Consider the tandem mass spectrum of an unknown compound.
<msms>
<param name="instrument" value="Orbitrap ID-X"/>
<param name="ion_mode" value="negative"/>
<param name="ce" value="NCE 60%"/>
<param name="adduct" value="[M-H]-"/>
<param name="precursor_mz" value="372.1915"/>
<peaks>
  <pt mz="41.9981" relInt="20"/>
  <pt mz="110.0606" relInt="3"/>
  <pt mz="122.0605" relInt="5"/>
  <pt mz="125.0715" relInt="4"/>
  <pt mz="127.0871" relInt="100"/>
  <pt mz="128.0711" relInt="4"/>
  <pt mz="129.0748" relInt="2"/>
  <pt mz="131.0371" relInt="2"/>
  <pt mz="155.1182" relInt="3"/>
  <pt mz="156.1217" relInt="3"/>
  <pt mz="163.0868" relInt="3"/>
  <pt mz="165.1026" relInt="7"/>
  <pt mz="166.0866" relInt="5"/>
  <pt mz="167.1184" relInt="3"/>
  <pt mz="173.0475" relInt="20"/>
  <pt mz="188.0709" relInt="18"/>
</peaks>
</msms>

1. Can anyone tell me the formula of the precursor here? C20H26N3O4-
2. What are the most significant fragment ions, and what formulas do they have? 188.0709 C11H10NO2-, 173.0475 C10H7NO2-, 165.1026 C9H13N2O-, 127.0871 C6H11N2O-, 41.9981 CNO-
3. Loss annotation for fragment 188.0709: C9H16N2O2
4. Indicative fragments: 41.9981 = cyanate
5. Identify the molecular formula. C20H27N3O4
6. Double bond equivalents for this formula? 9
7. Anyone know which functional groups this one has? amide, lactam, methoxy, benzene ring, piperidine
8. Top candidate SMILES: CCC(=O)N1CCCCC1C(=O)NC1CC(=O)N(c2cccc(OC)c2)C1
